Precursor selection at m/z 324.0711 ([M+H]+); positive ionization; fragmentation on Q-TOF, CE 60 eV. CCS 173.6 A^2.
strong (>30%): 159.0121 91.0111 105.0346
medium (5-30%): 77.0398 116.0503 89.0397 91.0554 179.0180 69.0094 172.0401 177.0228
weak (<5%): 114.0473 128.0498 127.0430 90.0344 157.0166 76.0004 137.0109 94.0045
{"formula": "C13H8F3N5O2", "smiles": "O=C(Nc1nnc(C(F)(F)F)[nH]1)c1cc(-c2ccccc2)on1"}
